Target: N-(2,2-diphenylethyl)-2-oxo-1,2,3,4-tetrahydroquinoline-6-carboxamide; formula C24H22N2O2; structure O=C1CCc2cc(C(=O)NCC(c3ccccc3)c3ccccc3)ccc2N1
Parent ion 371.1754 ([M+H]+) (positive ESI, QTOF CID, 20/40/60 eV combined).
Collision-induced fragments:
174.0557=999 (C10H8NO2+),371.1757=473 (C24H23N2O2+),166.0779=212 (C13H10+),181.1018=200 (C14H13+),103.0545=197 (C8H7+),165.0705=167 (C13H9+),118.0655=123 (C8H8N+),146.0606=104 (C9H8NO+),179.0856=58 (C14H11+),77.0388=43 (C6H5+),191.0819=40 (C10H11N2O2+),91.0543=31 (C7H7+),117.0574=28 (C8H7N+),153.0702=26,178.0786=23 (C14H10+)
